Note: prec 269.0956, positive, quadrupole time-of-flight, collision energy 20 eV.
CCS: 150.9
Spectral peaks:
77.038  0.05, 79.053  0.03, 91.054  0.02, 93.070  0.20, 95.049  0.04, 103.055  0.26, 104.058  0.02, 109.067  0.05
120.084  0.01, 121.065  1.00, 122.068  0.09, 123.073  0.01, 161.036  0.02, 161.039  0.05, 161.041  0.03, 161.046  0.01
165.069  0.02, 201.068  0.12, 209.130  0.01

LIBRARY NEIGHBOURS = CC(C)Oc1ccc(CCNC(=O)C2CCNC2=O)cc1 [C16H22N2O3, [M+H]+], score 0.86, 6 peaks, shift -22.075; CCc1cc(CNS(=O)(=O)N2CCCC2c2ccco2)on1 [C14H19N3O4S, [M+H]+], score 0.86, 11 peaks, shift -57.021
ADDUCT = [M+H]+
CANDIDATE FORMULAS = C12H16N2O3S (+0.6 ppm), C12H14ClFN4 (-2.9 ppm), C13H9FN6 (+3.9 ppm), C8H16N2O8 (-8.7 ppm), C10H15F3N2OS (+9.7 ppm); 30 CHNOPSFCl formulas within 10 ppm
FORMULA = C12H16N2O3S
FRAGMENTS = 201.068 C8H13N2O2S+; 121.065 C8H9O+; 103.055 C8H7+; 93.070 C7H9+; 77.038 C6H5+
RDBE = 6
SMILES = C(C#N)CCS(=O)(=O)N1CCCC1c1ccco1
NAME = 4-{[2-(furan-2-yl)pyrrolidin-1-yl]sulfonyl}butanenitrile
